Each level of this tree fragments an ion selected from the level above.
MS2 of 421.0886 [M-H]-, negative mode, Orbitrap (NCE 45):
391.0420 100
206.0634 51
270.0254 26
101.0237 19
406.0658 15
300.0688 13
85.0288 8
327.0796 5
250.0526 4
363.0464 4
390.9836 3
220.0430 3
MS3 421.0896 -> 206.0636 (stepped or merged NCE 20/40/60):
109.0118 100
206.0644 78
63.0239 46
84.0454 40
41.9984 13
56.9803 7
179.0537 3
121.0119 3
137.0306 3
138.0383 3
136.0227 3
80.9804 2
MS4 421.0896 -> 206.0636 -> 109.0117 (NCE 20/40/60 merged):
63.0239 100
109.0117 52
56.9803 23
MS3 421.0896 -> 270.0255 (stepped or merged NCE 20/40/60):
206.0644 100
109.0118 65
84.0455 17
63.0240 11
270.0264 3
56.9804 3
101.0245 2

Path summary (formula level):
C19H21N2O5S2- -(C8H9NO4S)-> C11H12NOS- -(C5H7NO)-> C6H5S-
C19H21N2O5S2- -(C8H9NO2)-> C11H12NO3S2-
formula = C19H22N2O5S2
smiles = COc1ccc(NS(=O)(=O)c2cc3c(s2)CCN(C(=O)C2CC2)C3)cc1OC
name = 5-CYCLOPROPANECARBONYL-N-(3,4-DIMETHOXYPHENYL)-4H,5H,6H,7H-THIENO[3,2-C]PYRIDINE-2-SULFONAMIDE
